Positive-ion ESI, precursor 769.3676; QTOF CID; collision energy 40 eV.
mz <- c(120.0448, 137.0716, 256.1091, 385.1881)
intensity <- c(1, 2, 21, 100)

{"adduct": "[2M+H]+", "formula": "C20H24N4O4", "smiles": "CC(C)n1ccc(C(=O)Nc2ccc(C(=O)N3CCC(C(=O)O)CC3)cc2)n1"}
